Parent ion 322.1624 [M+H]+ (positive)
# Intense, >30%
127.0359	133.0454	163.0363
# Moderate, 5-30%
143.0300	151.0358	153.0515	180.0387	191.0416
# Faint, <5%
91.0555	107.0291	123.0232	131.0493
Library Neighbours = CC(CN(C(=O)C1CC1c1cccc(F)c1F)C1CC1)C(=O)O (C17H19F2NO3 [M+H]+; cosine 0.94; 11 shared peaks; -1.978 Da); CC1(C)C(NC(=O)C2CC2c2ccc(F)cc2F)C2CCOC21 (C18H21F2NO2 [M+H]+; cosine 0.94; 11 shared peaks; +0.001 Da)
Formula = C18H21F2NO2
Fragments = 180.0387 C10H6F2O+, 163.0363 C10H5F2+, 153.0515 C9H7F2+, 151.0358 C9H5F2+, 127.0359 C7H5F2+
Groups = amide; benzene ring; aryl fluoride
Smiles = CC1(C)C(NC(=O)C2CC2c2cccc(F)c2F)C2CCOC21
Name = 2-(2,3-difluorophenyl)-N-{7,7-dimethyl-2-oxabicyclo[3.2.0]heptan-6-yl}cyclopropane-1-carboxamide
Instrument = Bruker timsTOF Pro 2
Collision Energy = 60 eV
Ccs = 173.1
